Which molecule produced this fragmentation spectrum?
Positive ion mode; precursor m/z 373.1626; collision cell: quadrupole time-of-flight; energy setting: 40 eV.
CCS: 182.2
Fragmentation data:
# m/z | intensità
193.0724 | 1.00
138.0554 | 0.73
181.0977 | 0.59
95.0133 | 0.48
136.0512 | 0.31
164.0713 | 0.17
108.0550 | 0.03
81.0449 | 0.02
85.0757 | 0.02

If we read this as [M+H]+, the neutral should be 373.1626 - 1.0073 = 372.1553 Da.
There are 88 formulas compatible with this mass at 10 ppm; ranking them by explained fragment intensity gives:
C14H21FN6O5 -1.1 ppm, 100%
C17H20N6O4 +1.9 ppm, 100%
C15H25N4O5P -2.5 ppm, 100%
Result: C17H20N6O4 (+1.9 ppm, RDBE 11). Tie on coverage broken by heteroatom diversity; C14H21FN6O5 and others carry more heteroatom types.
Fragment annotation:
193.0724 C8H9N4O2+, loss of C9H12N2O2
181.0977 C9H13N2O2+, loss of C8H8N4O2
164.0713 C9H10NO2+, loss of C8H11N5O2
138.0554 C7H8NO2+, loss of C10H13N5O2
95.0133 C5H3O2+, loss of C12H18N6O2
All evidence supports C17H20N6O4 with the connectivity n1c(CN2CCN(C(=O)c3ccco3)CC2)[nH]c2c(=O)n(C)c(=O)n(C)c12.
